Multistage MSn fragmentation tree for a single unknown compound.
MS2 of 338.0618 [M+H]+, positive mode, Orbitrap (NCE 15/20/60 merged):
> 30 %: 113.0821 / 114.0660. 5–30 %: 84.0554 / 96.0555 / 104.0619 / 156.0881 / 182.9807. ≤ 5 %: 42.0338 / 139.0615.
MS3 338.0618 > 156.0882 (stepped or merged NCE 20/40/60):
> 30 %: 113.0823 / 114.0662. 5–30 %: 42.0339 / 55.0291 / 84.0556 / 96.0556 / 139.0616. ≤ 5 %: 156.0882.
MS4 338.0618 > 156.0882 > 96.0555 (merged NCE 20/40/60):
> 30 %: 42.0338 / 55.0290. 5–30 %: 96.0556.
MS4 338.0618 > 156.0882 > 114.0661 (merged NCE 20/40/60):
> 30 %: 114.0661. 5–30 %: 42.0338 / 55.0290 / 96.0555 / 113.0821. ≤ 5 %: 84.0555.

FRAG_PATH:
C13H17BrN5O+ -(C8H7Br)-> C5H10N5O+ -(CH4N2O)-> C4H6N3+
C13H17BrN5O+ -(C8H7Br)-> C5H10N5O+ -(CH2N2)-> C4H8N3O+
{"formula": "C13H16BrN5O", "smiles": "Cc1nc(CNC(=O)NC(C)c2ccc(Br)cc2)n[nH]1"}
